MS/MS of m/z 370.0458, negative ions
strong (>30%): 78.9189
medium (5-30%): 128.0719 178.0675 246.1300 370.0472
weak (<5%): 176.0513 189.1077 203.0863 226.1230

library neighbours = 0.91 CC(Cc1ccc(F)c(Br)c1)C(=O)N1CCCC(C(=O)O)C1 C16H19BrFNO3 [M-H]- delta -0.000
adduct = [M-H]-
formula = C16H19BrFNO3
fragments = 246.1300 C15H17FNO-, 226.1230 C15H16NO-, 178.0675 C10H9FNO-, 128.0719 C6H10NO2-, 78.9189 Br-
groups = carboxylic acid; amide; benzene ring; piperidine; aryl fluoride; aryl bromide
name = 1-[3-(3-bromo-4-fluorophenyl)-2-methylpropanoyl]piperidine-4-carboxylic acid
smiles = CC(Cc1ccc(F)c(Br)c1)C(=O)N1CCC(C(=O)O)CC1
instrument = Bruker timsTOF Pro 2
collision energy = 40 eV
ccs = 183.1
